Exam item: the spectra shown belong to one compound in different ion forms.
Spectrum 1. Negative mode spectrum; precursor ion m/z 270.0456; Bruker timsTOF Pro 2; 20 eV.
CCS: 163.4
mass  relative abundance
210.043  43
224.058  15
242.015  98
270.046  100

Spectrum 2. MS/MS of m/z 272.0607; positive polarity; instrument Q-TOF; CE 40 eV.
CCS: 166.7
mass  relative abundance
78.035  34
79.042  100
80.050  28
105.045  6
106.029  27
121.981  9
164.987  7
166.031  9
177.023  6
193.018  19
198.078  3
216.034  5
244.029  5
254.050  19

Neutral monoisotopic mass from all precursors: 271.0529 from 270.0456 as [M-H]-; 271.0534 from 272.0607 as [M+H]+.
FORMULA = C12H9N5OS
FRAGMENTS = from the [M-H]- precursor, 242.015 C10H4N5OS-, 224.058 C11H6N5O-, 210.043 C10H4N5O-
SMILES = N#Cc1c(NC(=O)c2ccncc2)nc2n1CCS2
NAME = N-{5-cyano-2H,3H-imidazo[2,1-b][1,3]thiazol-6-yl}pyridine-4-carboxamide
